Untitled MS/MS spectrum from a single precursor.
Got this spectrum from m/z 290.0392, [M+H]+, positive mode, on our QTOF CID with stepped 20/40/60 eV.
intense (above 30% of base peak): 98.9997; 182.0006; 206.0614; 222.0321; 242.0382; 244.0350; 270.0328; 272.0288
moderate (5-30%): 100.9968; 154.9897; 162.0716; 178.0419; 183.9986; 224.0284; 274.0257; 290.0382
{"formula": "C12H10ClF2NO3", "smiles": "CC1(C(=O)Nc2ccc(Cl)c(C(=O)O)c2)CC1(F)F"}
